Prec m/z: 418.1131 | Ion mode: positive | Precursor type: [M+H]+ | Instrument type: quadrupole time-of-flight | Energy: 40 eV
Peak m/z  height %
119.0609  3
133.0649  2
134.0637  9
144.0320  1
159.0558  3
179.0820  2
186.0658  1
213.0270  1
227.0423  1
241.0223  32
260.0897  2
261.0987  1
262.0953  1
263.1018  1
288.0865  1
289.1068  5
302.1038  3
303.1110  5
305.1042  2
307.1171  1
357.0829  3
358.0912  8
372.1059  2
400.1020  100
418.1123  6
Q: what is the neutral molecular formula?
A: C19H14F3N5O3
Q: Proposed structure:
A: FC(F)(F)c1nc(-c2cccc(C(=O)Nc3[nH]nc(-c4ccc(C)o4)c3C)c2)no1
